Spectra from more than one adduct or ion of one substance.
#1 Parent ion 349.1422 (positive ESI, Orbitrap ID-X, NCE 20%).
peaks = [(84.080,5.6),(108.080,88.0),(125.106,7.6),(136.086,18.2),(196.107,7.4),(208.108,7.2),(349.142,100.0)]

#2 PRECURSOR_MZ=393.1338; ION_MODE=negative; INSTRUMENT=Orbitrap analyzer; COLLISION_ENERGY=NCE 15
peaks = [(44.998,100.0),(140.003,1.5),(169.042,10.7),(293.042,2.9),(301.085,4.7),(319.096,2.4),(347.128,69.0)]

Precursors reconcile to 348.1349 from 349.1422 as [M+H]+, 348.1356 from 393.1338 as [M+HCOO]-.
What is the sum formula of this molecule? C17H21ClN4O2
Major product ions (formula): from the [M+HCOO]- precursor, 347.128 C17H20ClN4O2-; 301.085 C15H14ClN4O-; 169.042 C9H10ClO-
Annotated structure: CCOc1c(Cl)cccc1CC(=O)NC1CCc2nnn(C)c2C1
